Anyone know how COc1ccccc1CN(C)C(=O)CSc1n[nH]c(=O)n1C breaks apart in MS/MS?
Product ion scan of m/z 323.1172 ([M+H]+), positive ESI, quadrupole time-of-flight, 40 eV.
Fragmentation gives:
strong (>30%): 91.0549 121.0656
medium (5-30%): 93.0707 172.0189 144.0238
weak (<5%): 77.0392
Ion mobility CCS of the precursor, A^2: 173.4
